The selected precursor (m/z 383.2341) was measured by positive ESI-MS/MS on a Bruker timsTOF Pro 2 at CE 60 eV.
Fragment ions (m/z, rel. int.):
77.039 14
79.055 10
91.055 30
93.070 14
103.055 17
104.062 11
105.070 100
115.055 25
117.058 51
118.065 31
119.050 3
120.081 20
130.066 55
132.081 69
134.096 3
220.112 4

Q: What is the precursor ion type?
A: [M+H]+
Q: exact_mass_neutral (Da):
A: 382.2256
Q: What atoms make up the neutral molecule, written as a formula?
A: C23H30N2O3
Q: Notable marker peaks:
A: 91.055 = benzyl/tropylium; 77.039 = phenyl
Q: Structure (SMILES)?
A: COCc1ccccc1CNC(=O)CN1CC(c2ccccc2)OCC1(C)C
Q: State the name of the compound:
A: 2-(5,5-dimethyl-2-phenylmorpholin-4-yl)-N-{[2-(methoxymethyl)phenyl]methyl}acetamide
